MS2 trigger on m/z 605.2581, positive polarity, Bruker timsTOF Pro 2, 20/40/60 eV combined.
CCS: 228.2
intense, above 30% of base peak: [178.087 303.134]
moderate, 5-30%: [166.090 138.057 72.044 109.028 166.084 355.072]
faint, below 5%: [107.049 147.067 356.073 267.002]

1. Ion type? [2M+H]+
2. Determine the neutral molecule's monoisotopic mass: 302.1267
3. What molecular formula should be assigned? C16H18N2O4
4. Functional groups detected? amide; benzene ring; furan
5. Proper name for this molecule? 5-methyl-N-({4-[(methylcarbamoyl)methoxy]phenyl}methyl)furan-2-carboxamide
6. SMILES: CNC(=O)COc1ccc(CNC(=O)c2ccc(C)o2)cc1
